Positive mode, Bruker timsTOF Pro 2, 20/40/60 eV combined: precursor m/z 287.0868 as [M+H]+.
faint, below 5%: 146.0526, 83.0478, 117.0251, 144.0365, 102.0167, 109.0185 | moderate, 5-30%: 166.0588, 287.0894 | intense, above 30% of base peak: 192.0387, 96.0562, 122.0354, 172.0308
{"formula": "C10H9F3N6O", "smiles": "O=C(Nc1cccnn1)Nc1ccn(CC(F)(F)F)n1", "name": "1-(pyridazin-3-yl)-3-[1-(2,2,2-trifluoroethyl)-1H-pyrazol-3-yl]urea"}
